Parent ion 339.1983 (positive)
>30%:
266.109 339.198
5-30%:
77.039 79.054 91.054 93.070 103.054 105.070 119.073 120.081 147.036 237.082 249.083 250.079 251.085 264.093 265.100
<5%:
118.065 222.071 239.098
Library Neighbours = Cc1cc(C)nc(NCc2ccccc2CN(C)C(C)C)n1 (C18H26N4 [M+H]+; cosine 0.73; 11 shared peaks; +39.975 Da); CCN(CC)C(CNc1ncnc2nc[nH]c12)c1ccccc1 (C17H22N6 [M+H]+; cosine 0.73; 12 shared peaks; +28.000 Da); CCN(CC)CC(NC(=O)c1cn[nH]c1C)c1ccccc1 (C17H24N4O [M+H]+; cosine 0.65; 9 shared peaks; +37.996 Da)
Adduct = [M+H]+
Candidate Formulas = C20H23FN4 (+1.0 ppm), C16H28F2O5 (+1.6 ppm), C19H27FO4 (+5.0 ppm), C10H27N8O3P (-9.9 ppm); 32 CHNOPSFCl formulas within 10 ppm
Formula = C20H23FN4
Precursor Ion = C20H24FN4+
Fragments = 266.109 C16H13FN3+, 147.036 C8H4FN2+, 105.070 C8H9+
Groups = tertiary amine; benzene ring; pyrimidine; aryl fluoride
Smiles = CCN(CC)Cc1cccc(CNc2ncnc3ccc(F)cc23)c1
Name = N-({3-[(diethylamino)methyl]phenyl}methyl)-6-fluoroquinazolin-4-amine
Instrument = Bruker timsTOF Pro 2
Collision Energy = stepped 20/40/60 eV
Ccs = 178.6
